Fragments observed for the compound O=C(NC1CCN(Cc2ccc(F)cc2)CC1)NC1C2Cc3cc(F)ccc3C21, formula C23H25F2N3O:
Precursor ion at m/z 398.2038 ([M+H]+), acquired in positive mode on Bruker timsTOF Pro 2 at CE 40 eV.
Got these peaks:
[(235.125 15); (209.145 4); (192.119 27); (164.088 3); (147.061 10); (109.045 100)]
